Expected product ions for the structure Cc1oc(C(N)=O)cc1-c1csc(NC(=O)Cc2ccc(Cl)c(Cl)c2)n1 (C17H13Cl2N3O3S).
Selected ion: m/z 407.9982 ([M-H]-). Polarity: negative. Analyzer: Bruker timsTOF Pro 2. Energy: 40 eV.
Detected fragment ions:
Tall (above 30% of base peak):
222.034 / 204.024 / 184.957 / 158.978 / 151.033
Medium (5-30%):
226.979 / 195.023 / 180.012 / 179.027 / 161.035 / 161.018 / 145.040
